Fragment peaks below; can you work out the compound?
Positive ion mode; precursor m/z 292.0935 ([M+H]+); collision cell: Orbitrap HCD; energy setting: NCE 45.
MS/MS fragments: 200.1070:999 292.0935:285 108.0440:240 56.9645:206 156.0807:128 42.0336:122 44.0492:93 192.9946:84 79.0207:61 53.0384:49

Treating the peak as [M+H]+ leaves a neutral of 292.0935 - 1.0073 = 291.0862 Da.
20 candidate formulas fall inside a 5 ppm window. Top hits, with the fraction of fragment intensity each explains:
C14H9N7O -2.2 ppm, 32%
C13H13N3O5 +2.4 ppm, 82%
C16H12F3NO -3.0 ppm, 32%
C11H15F2N3O2S +3.2 ppm, 29%
C11H18FN3OS2 -4.5 ppm, 29%
Unlike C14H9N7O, C13H13N3O5 can explain m/z 200.1070, namely as C13H14NO+.
best_formula=C13H13N3O5 ppm_error=+2.4 rdbe=9
Assign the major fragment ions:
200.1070 C13H14NO+, loss of N2O4
108.0440 C6H6NO+, loss of C7H8N2O4
53.0384 C4H5+, loss of C9H9N3O5
44.0492 C2H6N+, loss of C11H8N2O5
42.0336 C2H4N+, loss of C11H10N2O5
Fragments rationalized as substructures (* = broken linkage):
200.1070 *c1cc2c(cc1*)C1CC2CN(C(C)=O)C1
Formula C13H13N3O5 - structure CC(=O)N1CC2CC(C1)c1cc([N+](=O)[O-])c([N+](=O)[O-])cc12.
